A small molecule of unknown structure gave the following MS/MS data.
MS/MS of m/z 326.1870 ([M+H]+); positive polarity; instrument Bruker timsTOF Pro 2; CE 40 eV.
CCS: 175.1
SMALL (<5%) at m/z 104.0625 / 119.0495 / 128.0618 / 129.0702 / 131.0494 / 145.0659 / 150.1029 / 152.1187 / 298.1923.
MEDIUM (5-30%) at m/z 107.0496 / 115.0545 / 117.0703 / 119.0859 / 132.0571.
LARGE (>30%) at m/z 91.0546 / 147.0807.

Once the [M+H]+ adduct is accounted for, M = 326.1870 - 1.0073 = 325.1797 Da.
Only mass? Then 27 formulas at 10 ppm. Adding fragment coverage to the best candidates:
C16H24FN3O3 -1.4 ppm, 98%
C19H23N3O2 +2.1 ppm, 99%
C12H20FN9O +6.9 ppm, 98%
With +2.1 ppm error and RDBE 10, C19H23N3O2 fits the fragments better than the alternatives.
Observed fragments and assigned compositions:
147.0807 C10H11O+, loss of C9H13N3O
132.0571 C7H6N3+, loss of C12H18O2
119.0859 C9H11+, loss of C10H13N3O2
117.0703 C9H9+, loss of C10H15N3O2
115.0545 C9H7+, loss of C10H17N3O2
107.0496 C7H7O+, loss of C12H17N3O
91.0546 C7H7+, loss of C12H17N3O2
Structural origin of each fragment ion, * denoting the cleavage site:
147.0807 *C1(c2cccc(OC)c2)CC1
119.0859 *c1cccc(C2(*)CC2)c1
117.0703 *c1cccc(C2(*)CC2)c1
115.0545 *c1cccc(C2(*)CC2)c1
The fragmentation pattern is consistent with COc1cccc(C2(C(=O)N3CCCC(c4ccn[nH]4)C3)CC2)c1, formula C19H23N3O2.
